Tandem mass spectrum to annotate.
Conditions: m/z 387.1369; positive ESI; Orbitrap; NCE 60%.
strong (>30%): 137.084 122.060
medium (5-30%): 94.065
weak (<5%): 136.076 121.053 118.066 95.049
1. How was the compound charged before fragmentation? [M+H]+
2. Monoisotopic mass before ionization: 386.1300
3. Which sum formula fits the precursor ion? C20H23N2O4S+
4. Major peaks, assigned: 137.084 C8H11NO+, 122.060 C7H8NO+, 95.049 C6H7O+, 94.065 C6H8N+
5. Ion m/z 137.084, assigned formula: C8H11NO+
6. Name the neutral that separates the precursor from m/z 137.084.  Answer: C12H12NO3S
7. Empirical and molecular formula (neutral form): C20H22N2O4S
8. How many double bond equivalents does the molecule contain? 11
9. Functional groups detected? amide; methoxy; aniline nitrogen; sulfonamide; benzene ring
10. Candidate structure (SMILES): COc1ccccc1N(C)S(=O)(=O)c1ccc2c(c1)N(C(=O)C1CC1)CC2
